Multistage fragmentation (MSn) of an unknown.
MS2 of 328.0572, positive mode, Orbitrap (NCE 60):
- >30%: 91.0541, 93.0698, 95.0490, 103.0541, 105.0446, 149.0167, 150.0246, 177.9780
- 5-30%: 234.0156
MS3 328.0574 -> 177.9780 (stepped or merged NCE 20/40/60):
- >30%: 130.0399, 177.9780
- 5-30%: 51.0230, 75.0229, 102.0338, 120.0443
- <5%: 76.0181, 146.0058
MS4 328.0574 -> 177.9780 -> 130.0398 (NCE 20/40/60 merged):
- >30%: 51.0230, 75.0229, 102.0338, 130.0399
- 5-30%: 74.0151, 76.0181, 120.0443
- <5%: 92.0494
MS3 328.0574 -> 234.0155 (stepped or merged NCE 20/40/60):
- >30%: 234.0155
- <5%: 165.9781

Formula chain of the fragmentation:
C16H14N3OS2+ -(C6H6O)-> C10H8N3S2+
1. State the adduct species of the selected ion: [M+H]+
2. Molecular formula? C16H13N3OS2
3. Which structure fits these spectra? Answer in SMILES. c1cccc(OCCSc2nnc3sc4ccccc4n23)c1
4. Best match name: 3-[(2-phenoxyethyl)sulfanyl]-7-thia-2,4,5-triazatricyclo[6.4.0.0,2,6]dodeca-1(12),3,5,8,10-pentaene
